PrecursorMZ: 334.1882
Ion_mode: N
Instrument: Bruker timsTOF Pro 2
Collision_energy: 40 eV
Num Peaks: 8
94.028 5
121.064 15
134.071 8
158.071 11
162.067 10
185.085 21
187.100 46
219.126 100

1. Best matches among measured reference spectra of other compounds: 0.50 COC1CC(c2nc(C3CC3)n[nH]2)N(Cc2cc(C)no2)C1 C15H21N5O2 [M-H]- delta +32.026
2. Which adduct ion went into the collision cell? [M-H]-
3. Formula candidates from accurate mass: C16H33NO2S2 (+0.6 ppm), C16H25N5O3 (-0.8 ppm), C10H26N9O2P (+2.3 ppm), C16H28ClF2N3 (+4.5 ppm), C16H25F4N3 (-8.9 ppm); 17 CHNOPSFCl formulas within 10 ppm
4. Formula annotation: C16H25N5O3
5. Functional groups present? amide; methoxy; tertiary amine; morpholine; pyrrolidine
6. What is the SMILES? COC1CC(c2nc(C3CC3)n[nH]2)N(CC(=O)N2CCOCC2)C1
7. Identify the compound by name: 2-[(2S,4R)-2-(3-cyclopropyl-1H-1,2,4-triazol-5-yl)-4-methoxypyrrolidin-1-yl]-1-(morpholin-4-yl)ethan-1-one
